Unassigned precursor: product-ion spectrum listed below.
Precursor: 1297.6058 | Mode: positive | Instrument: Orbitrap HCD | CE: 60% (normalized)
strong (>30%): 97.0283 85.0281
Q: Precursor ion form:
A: [M+H]+
Q: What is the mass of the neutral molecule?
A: 1296.5986
Q: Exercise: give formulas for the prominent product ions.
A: 97.0283 C5H5O2+, 85.0281 C4H5O2+
Q: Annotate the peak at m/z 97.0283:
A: C5H5O2+
Q: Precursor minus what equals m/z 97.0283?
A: C55H92O28
Q: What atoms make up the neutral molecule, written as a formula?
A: C60H96O30
Q: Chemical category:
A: Lipids and lipid-like molecules > Prenol lipids > Terpene glycosides
Q: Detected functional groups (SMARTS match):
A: carboxylic acid; ester; alcohol; glycoside
Q: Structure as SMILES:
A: CC1OC(OC2C(CO)OC(OCC3OC(OC(=O)C45CCC(C)(C)CC4C4=CCC6C7(C)CC(O)C(OC8OC(CO)C(O)C(O)C8O)C(C)(C(=O)O)C7CCC6(C)C4(C)CC5)C(OC4OC(CO)C(O)C(O)C4O)C(O)C3O)C(O)C2O)C(O)C(O)C1O
